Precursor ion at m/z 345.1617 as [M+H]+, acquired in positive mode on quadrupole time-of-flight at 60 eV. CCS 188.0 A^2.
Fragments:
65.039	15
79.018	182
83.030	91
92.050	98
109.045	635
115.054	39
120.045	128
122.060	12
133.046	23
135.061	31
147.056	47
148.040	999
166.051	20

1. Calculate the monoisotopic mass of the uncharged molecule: 344.1536
2. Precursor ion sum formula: C19H22FN2O3+
3. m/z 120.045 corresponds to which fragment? C7H6NO+
4. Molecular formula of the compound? C19H21FN2O3
5. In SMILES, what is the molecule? CCOC(=O)c1[nH]c(C)c(C(=O)N2CC(c3cccc(F)c3)C2)c1C
